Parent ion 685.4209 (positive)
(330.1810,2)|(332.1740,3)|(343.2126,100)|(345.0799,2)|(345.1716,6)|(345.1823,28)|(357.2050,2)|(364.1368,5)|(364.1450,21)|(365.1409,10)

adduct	[2M+H]+
formula	C19H26N4O2
fragments	343.2126 C19H27N4O2+
instrument	Bruker timsTOF Pro 2
collision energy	20 eV
ccs	274.4
